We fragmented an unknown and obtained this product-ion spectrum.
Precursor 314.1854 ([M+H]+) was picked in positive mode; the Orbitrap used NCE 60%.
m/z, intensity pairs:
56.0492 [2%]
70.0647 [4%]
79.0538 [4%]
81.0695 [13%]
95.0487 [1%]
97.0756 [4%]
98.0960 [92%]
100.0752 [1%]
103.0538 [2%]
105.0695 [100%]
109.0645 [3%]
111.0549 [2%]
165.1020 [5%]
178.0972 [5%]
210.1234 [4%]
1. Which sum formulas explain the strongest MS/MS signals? 105.0695 C8H9+; 98.0960 C6H12N+; 81.0695 C6H9+
2. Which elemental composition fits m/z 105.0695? C8H9+
3. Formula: C18H23N3O2
4. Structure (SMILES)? Cc1noc(C2(NC(=O)Cc3ccccc3C)CCCCC2)n1
